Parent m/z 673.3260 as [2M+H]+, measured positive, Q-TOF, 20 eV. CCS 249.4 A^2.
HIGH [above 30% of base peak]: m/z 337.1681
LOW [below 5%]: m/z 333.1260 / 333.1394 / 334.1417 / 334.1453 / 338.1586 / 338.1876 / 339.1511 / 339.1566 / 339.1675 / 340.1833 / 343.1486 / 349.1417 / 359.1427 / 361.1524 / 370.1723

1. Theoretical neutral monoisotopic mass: 336.1586
2. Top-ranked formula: C19H20N4O2
